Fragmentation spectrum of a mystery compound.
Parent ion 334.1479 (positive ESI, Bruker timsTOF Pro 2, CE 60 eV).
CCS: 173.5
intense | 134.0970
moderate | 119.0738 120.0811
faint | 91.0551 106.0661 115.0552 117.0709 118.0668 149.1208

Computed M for [M+H]+: 334.1479 - 1.0073 = 333.1406
10 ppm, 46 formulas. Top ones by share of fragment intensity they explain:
C18H21ClFN3 -0.5 ppm, 100%
C18H23NO3S +2.3 ppm, 100%
C19H16FN5 +5.0 ppm, 100%
Spectrum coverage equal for C18H23NO3S and C19H16FN5. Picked C18H23NO3S, +2.3 ppm, RDBE 8.
Main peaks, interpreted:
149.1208 C10H15N+, loss of C8H9O3S
134.0970 C9H12N+, loss of C9H12O3S
120.0811 C8H10N+, loss of C10H14O3S
119.0738 C8H9N+, loss of C10H15O3S
117.0709 C9H9+, loss of C9H15NO3S
115.0552 C9H7+, loss of C9H17NO3S
91.0551 C7H7+, loss of C11H17NO3S; benzyl/tropylium
The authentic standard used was N-(2,6-diethylphenyl)-2-methoxy-5-methylbenzene-1-sulfonamide, C18H23NO3S, SMILES CCc1cccc(CC)c1NS(=O)(=O)c1cc(C)ccc1OC.
